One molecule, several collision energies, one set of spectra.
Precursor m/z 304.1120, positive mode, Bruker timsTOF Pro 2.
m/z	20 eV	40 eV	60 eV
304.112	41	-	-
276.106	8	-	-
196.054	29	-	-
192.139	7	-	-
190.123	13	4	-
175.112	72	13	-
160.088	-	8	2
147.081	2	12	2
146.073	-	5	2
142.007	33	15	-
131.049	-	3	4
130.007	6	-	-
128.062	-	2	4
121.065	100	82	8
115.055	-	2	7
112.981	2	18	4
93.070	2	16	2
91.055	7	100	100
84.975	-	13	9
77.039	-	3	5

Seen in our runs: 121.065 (C8H9O+) tops the low-energy scan, 91.055 (C7H7+) tops the high-energy scan.
Adduct	[M+H]+
Fragments	196.054 C8H10N3OS+, 190.123 C12H16NO+, 175.112 C12H15O+, 147.081 C10H11O+, 142.007 C4H4N3OS+, 121.065 C8H9O+, 112.981 C3HN2OS+, 93.070 C7H9+
Formula	C15H17N3O2S
Smiles	COc1ccccc1CC1CCCN1C(=O)c1csnn1
